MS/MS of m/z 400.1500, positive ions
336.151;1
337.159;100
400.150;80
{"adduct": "[M+H]+", "neutral_mass": "399.1417", "candidate_formulas": "C21H22FN3O2S (+2.6 ppm), C14H25ClF2N5O2P (+6.2 ppm), C10H26N9O2PS2 (+9.7 ppm); 130 CHNOPSFCl formulas within 10 ppm", "formula": "C21H22FN3O2S", "fragments": "337.159 C20H20FN3O+", "rdbe": "12", "smiles": "c1c(CS(C)=O)cccc1C(=O)N1CCC(c2nc3c(F)cccc3[nH]2)CC1", "instrument": "Bruker timsTOF Pro 2", "collision_energy": "20 eV", "ccs": "188.3"}
